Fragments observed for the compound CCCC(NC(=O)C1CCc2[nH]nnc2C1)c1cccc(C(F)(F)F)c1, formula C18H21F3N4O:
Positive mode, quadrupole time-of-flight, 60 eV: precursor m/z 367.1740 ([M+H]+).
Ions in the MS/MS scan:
77.0393 58
79.0552 34
94.0657 70
96.0813 24
109.0453 227
119.0296 29
139.0359 31
159.0422 999
CCS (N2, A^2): 184.1
